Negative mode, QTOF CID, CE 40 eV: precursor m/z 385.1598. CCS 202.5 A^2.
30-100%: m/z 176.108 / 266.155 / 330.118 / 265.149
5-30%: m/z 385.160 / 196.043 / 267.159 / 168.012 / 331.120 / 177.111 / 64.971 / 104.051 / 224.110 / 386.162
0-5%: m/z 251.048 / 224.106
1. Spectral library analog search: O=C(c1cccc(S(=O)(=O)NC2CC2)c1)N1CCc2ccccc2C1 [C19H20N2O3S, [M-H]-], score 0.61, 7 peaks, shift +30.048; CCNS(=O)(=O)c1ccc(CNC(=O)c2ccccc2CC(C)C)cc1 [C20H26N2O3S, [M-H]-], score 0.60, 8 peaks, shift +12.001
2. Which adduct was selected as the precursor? [M-H]-
3. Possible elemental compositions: C21H26N2O3S (+1.7 ppm), C11H24F6N6S (-4.3 ppm), C12H25F2N6O4P (+7.2 ppm); 100 CHNOPSFCl formulas within 10 ppm
4. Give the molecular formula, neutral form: C21H26N2O3S
5. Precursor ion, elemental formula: C21H25N2O3S-
6. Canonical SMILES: CC(C)Cc1ccccc1C(=O)NCc1ccc(S(=O)(=O)NC2CC2)cc1
7. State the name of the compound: N-{[4-(cyclopropylsulfamoyl)phenyl]methyl}-2-(2-methylpropyl)benzamide
